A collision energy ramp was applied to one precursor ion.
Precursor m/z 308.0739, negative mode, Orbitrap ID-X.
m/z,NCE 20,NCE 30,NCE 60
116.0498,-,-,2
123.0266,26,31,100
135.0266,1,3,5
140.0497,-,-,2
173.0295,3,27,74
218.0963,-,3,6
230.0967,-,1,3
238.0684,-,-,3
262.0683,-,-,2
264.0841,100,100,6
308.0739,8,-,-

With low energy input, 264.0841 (C17H14NS-) is the prominent product ion; with high energy input, 123.0266 (C7H7S-) is.
adduct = [M-H]-
formula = C18H15NO2S
smiles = Cc1ccc(SCc2nc3ccccc3cc2C(=O)O)cc1
name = 2-{[(4-methylphenyl)sulfanyl]methyl}-3-quinolinecarboxylic acid
